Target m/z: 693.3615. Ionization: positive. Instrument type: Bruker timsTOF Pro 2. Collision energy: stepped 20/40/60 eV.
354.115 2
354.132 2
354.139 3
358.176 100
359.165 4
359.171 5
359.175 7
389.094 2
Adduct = [2M+Na]+
Neutral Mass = 335.1845
Formula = C17H25N3O4
